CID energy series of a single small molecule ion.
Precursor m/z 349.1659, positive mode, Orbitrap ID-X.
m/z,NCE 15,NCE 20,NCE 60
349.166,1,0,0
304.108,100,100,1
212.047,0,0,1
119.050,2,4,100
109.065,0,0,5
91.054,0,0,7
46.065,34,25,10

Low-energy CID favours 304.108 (C18H14N3O2+), whereas high-energy CID favours 119.050 (C8H7O+).
1. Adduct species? [M+H]+
2. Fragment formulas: 304.108 C18H14N3O2+; 119.050 C8H7O+; 46.065 C2H8N+
3. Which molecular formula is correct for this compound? C20H20N4O2
4. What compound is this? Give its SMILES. Cc1ccc(C(=O)Nc2c(C(=O)N(C)C)cnn2-c2ccccc2)cc1
